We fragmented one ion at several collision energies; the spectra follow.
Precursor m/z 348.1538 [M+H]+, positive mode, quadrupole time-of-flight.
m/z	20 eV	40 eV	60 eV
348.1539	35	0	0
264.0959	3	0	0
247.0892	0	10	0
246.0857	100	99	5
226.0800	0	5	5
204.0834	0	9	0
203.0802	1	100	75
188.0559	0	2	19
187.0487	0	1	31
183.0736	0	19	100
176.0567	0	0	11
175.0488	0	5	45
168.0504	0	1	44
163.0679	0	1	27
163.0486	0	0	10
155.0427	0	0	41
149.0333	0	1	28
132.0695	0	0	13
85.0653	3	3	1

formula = C15H20F3N3O3
smiles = O=C(OCC1CCCO1)N1CCC(c2ncc(C(F)(F)F)[nH]2)CC1
name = (oxolan-2-yl)methyl 4-[5-(trifluoromethyl)-1H-imidazol-2-yl]piperidine-1-carboxylate
